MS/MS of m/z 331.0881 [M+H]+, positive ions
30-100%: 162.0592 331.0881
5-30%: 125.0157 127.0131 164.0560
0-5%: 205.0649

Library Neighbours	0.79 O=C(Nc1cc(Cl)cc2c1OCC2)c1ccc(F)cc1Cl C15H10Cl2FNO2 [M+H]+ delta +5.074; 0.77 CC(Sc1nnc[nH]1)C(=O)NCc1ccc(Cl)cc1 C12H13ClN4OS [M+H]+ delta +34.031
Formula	C14H19ClN2O3S
Smiles	S1(=O)(=O)CCCN(CC(=O)NCc2ccc(Cl)cc2)CC1
Instrument	Bruker timsTOF Pro 2
Collision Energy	20 eV
Ccs	181.9
